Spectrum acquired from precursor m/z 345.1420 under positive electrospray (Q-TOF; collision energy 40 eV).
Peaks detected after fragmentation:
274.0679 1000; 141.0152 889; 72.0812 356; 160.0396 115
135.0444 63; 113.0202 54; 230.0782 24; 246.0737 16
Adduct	[M+H]+
Formula	C19H18F2N2O2
Smiles	O=C(Nc1cccc(C)c1C(=O)N1CCCC1)c1cc(F)cc(F)c1
